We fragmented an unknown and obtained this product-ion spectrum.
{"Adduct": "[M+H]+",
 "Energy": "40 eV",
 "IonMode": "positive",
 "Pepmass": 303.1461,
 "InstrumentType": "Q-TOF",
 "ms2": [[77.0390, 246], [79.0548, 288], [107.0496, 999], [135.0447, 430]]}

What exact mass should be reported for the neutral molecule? 302.1379. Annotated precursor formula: C15H19N4O3+. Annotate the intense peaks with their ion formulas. 135.0447 C8H7O2+, 107.0496 C7H7O+, 79.0548 C6H7+, 77.0390 C6H5+. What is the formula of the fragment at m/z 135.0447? C8H7O2+. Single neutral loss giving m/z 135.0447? C7H12N4O. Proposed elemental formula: C15H18N4O3. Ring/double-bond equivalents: 9. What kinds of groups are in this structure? amide, aniline nitrogen, piperidine, furan. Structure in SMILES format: Nc1nnc(C2CCCN(C(=O)c3ccoc3C3CC3)C2)o1.
